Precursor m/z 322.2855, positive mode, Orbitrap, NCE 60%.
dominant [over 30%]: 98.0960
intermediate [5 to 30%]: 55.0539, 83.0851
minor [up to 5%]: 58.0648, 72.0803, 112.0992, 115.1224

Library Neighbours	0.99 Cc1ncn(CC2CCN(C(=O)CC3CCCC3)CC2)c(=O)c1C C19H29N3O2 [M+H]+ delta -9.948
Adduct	[M+H]+
Neutral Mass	321.2780
Formula	C19H35N3O
Fragments	98.0960 C6H12N+; 83.0851 C6H11+; 55.0539 C4H7+
Smiles	CC1CN(C)CCN1CC1CCN(C(=O)CC2CCCC2)CC1
